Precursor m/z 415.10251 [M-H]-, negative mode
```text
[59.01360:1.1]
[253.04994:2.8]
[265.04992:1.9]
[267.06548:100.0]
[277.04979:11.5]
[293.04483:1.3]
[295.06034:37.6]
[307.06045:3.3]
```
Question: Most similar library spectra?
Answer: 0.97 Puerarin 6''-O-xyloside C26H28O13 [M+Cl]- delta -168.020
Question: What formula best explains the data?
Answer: C21H20O9
Question: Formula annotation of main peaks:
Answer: 307.06045 C18H11O5-, 295.06034 C17H11O5-, 277.04979 C17H9O4-, 267.06548 C16H11O4-
Question: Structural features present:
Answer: phenol, alcohol, benzene ring
Question: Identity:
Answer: Puerarin
Question: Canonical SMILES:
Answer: O=c1c(-c2ccc(O)cc2)coc2c(C3OC(CO)C(O)C(O)C3O)c(O)ccc12
Question: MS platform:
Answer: Orbitrap ID-X
Question: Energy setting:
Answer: NCE 45%
